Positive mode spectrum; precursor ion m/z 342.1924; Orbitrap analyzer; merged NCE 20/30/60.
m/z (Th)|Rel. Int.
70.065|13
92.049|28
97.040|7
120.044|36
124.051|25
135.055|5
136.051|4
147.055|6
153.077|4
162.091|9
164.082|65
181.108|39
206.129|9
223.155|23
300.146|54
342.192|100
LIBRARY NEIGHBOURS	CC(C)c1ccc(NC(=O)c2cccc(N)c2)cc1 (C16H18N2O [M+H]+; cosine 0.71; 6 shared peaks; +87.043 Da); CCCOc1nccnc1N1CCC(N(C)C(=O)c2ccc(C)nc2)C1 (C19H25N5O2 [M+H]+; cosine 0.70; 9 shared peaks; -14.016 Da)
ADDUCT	[M+H]+
FORMULA	C18H23N5O2
NEUTRAL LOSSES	C3H6 (propene) to 300.146
DIAGNOSTIC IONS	70.065 = pyrrolinium (proline/pyrrolidine immonium)
SMILES	CCCOc1nccnc1N1CCC(NC(=O)Cc2cccnc2)C1
NAME	N-[1-(3-PROPOXYPYRAZIN-2-YL)PYRROLIDIN-3-YL]-2-(PYRIDIN-3-YL)ACETAMIDE
